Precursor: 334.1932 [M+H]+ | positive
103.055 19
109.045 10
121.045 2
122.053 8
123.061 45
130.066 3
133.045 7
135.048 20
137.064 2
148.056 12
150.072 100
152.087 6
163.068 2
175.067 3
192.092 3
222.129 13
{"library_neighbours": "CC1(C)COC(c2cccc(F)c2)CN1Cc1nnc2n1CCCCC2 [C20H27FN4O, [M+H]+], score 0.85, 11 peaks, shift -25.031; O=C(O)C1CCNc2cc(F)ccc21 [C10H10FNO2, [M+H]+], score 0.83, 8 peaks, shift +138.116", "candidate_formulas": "C10H26ClF2N7O (+1.1 ppm), C18H24FN3O2 (+2.0 ppm), C12H26F3N3O4 (-4.9 ppm); 26 CHNOPSFCl formulas within 10 ppm", "formula": "C18H24FN3O2", "precursor_ion": "C18H25FN3O2+", "fragments": "222.129 C13H17FNO+, 150.072 C9H9FN+, 135.048 C8H6FN+, 123.061 C8H8F+, 103.055 C8H7+", "diagnostic_ions": "109.045 = fluorobenzyl", "smiles": "Fc1cccc(C2CN(Cc3noc(C(C)C)n3)C(C)(C)CO2)c1", "instrument": "Bruker timsTOF Pro 2", "collision_energy": "40 eV", "ccs": "182.8"}
